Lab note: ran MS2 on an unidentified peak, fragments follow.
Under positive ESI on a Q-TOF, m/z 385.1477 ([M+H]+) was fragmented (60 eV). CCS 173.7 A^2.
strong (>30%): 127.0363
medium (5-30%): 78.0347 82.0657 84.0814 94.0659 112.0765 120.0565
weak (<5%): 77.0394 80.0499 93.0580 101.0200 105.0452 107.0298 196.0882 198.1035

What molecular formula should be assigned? C20H18F2N4O2. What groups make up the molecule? amide; benzene ring; pyridine; piperidine; aryl fluoride. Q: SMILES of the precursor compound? O=C(Cc1cc(F)ccc1F)N1CCC(c2nc(-c3ccccn3)no2)CC1.
